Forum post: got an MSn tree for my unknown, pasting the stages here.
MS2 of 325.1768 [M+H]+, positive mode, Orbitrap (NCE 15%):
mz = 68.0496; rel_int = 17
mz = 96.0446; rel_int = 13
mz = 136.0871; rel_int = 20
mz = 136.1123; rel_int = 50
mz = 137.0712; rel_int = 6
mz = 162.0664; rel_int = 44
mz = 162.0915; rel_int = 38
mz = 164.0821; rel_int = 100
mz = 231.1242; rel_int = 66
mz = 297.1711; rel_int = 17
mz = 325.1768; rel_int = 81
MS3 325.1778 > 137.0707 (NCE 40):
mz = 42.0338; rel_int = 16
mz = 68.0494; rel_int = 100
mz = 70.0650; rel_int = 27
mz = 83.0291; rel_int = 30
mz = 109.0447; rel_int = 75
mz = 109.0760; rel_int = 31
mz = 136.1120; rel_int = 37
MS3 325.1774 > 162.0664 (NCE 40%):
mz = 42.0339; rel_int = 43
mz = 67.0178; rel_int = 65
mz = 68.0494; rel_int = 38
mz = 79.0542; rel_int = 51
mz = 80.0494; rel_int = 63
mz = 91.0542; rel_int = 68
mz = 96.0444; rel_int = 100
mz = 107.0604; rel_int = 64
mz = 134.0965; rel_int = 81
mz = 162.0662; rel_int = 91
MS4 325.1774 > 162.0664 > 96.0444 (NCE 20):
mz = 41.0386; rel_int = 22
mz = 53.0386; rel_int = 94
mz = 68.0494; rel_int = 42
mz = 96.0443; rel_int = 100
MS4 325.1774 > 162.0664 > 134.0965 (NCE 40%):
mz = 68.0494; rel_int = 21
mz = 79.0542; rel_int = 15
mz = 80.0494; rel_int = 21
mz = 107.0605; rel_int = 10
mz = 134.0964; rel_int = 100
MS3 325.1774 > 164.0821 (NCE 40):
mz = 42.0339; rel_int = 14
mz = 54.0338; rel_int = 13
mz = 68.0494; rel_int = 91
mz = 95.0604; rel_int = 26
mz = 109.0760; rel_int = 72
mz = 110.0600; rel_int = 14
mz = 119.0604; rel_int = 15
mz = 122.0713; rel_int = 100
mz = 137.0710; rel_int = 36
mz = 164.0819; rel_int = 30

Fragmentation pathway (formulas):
C17H21N6O+ -(C9H13N3)-> C8H8N3O+ -(C3H2N2)-> C5H6NO+
Predicted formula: C17H20N6O
What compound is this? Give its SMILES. Cc1c(C(=O)N2CC3C4C=CC(C4)C3C2)nnn1-c1cnn(C)c1
